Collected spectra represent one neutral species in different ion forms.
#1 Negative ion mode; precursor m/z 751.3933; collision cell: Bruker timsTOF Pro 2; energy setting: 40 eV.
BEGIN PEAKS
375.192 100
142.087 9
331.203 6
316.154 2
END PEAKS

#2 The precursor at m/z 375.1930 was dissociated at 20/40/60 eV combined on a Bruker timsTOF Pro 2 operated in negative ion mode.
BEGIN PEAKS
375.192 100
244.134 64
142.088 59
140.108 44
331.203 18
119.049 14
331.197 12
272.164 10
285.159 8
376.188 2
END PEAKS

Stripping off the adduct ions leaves 376.2003 from 751.3933 as [2M-H]-, 376.2003 from 375.1930 as [M-H]-.
What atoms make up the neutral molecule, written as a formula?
C20H28N2O5
Major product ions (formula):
from the [2M-H]- precursor, 375.192 C20H27N2O5-, 331.203 C19H27N2O3-, 142.087 C7H12NO2-
Identify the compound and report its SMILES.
CCOc1ccccc1C(CC(=O)N1CCCC(C(=O)O)C1C)NC(C)=O
Name:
rac-(2R,3R)-1-[3-acetamido-3-(2-ethoxyphenyl)propanoyl]-2-methylpiperidine-3-carboxylic acid
